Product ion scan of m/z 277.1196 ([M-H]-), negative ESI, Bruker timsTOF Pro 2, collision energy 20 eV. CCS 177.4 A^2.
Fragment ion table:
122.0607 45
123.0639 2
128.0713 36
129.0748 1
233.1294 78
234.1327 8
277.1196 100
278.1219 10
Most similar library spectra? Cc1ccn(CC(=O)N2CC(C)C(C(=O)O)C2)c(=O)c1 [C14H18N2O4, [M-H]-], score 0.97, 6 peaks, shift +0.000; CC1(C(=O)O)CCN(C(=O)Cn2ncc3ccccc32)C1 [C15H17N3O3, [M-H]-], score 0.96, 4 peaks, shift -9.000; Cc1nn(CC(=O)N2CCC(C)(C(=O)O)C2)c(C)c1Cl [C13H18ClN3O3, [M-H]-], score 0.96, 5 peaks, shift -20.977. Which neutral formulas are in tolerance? C14H18N2O4 (+0.8 ppm), C12H23O5P (-5.2 ppm), C9H18F4N2O3 (+5.5 ppm), C13H23ClO4 (-5.8 ppm), C14H18F4O (-9.0 ppm); 19 CHNOPSFCl formulas within 10 ppm. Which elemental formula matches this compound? C14H18N2O4. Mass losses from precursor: CO2 (carbon dioxide) to 233.1294. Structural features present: carboxylic acid, amide, pyridine, piperidine. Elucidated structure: Cc1cccn(CC(=O)N2CCCC(C(=O)O)C2)c1=O.
